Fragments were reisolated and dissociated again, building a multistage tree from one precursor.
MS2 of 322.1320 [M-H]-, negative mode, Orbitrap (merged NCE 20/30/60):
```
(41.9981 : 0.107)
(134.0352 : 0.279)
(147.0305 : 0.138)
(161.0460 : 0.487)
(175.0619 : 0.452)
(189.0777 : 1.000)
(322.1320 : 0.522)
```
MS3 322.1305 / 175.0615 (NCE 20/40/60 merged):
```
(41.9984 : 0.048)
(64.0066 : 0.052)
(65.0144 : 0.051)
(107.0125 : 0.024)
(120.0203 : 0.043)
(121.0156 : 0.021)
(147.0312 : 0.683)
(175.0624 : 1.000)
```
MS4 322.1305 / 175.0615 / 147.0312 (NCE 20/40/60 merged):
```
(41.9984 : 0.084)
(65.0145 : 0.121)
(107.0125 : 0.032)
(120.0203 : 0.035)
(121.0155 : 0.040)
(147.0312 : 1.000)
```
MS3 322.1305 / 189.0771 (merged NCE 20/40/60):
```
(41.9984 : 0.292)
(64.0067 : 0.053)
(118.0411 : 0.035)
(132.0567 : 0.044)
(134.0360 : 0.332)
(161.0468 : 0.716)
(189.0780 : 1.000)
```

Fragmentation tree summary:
C17H16N5O2-, minus C9H9NO gives C8H7N4O-, minus C2H4 gives C6H3N4O-
C17H16N5O2-, minus C8H7NO gives C9H9N4O-
formula: C17H17N5O2
smiles: O=C(Cn1cnc2nc3n(c2c1=O)CCC3)NCc1ccccc1
